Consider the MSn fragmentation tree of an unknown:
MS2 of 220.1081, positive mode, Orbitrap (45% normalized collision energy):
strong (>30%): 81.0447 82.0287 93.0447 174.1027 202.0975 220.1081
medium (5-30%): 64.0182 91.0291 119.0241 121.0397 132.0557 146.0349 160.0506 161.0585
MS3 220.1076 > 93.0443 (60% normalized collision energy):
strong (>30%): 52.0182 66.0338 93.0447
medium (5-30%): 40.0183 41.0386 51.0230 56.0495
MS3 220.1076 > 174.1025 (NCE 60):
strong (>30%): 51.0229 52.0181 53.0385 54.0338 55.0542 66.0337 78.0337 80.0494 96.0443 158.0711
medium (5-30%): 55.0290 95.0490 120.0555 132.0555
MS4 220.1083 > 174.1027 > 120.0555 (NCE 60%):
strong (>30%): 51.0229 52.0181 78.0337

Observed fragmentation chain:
C11H14N3O2+ -(CH2O2)-> C10H12N3+ -(C4H6)-> C6H6N3+
1. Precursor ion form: [M+H]+
2. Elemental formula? C11H13N3O2
3. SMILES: CC(C)Cc1nnc2c(C(=O)O)cccn12
